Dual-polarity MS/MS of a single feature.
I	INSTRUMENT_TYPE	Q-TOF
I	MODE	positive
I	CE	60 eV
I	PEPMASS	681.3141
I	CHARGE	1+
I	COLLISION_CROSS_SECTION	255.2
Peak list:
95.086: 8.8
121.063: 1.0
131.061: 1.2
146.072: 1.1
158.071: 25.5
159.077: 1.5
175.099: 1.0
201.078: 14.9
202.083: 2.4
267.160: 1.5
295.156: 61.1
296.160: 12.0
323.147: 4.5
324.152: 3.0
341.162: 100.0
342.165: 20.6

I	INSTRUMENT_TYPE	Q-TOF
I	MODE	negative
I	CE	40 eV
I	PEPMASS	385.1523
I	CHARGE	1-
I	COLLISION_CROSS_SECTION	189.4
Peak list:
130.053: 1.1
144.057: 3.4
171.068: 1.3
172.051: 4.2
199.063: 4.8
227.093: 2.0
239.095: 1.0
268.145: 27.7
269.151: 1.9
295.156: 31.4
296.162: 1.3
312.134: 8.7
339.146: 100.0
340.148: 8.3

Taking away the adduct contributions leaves 340.1534 from 681.3141 as [2M+H]+, 340.1541 from 385.1523 as [M+HCOO]-.
1. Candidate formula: C18H20N4O3
2. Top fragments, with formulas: from the [2M+H]+ precursor, 341.162 C18H21N4O3+; 295.156 C17H19N4O+; 201.078 C10H9N4O+; 158.071 C9H8N3+; 95.086 C7H11+
3. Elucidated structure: O=C(O)C12CCC(C(=O)NCc3cccc(-n4cncn4)c3)(CC1)C2
